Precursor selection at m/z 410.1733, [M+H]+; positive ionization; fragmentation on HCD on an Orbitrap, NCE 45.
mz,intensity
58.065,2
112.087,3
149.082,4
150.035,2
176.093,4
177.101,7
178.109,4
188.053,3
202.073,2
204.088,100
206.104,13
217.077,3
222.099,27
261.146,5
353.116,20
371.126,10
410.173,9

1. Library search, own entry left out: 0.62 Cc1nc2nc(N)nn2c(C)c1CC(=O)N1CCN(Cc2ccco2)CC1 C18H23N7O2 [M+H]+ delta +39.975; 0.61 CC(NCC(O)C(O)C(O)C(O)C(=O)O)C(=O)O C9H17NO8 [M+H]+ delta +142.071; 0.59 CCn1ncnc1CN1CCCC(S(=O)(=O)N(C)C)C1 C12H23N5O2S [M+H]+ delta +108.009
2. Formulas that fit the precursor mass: C20H20FN7O2 (-0.6 ppm), C17H29FNO7P (-1.3 ppm), C12H27N9O3S2 (-4.4 ppm); 67 CHNOPSFCl formulas within 5 ppm
3. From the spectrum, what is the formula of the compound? C20H20FN7O2
4. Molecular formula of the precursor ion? C20H21FN7O2+
5. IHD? 14
6. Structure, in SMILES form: CCN1Cc2c(ccc(F)c2C#N)OC(C)CNC(=O)c2c(N)nn3ccc1nc23
7. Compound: elzovantinib
